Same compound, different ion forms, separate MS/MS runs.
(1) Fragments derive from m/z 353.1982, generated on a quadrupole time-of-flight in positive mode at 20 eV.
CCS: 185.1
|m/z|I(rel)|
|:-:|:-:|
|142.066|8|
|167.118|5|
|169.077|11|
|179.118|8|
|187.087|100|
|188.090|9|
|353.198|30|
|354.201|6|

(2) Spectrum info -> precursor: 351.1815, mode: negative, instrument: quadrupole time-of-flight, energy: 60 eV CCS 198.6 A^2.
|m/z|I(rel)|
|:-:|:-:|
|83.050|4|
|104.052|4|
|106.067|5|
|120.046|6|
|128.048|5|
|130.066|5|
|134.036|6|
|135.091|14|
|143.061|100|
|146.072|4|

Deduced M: 352.1909 from 353.1982 as [M+H]+; 352.1888 from 351.1815 as [M-H]-.
Q: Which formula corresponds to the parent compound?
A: C20H24N4O2
Q: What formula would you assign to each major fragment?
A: from the [M-H]- precursor, 143.061 C9H7N2-; 130.066 C9H8N-; 120.046 C7H6NO-; 106.067 C7H8N-; 83.050 C5H7O-
Q: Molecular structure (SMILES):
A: c1c(C2OCCCC2CNc2nc3ccccc3cc2CO)cnn1C
Q: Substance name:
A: [2-({[(2R,3S)-2-(1-methyl-1H-pyrazol-4-yl)oxan-3-yl]methyl}amino)quinolin-3-yl]methanol
